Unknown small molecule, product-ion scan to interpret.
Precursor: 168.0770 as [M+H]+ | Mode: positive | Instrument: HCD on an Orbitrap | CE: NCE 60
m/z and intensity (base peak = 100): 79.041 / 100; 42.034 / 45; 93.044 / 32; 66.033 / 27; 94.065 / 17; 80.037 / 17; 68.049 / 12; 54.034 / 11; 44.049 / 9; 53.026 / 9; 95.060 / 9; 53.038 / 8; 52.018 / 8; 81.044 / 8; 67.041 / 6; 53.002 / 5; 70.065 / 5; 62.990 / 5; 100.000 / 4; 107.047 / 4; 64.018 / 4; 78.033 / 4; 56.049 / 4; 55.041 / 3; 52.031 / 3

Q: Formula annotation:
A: C7H9N3O2
Q: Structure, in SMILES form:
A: CN(C)c1ccc(C(=O)O)nn1
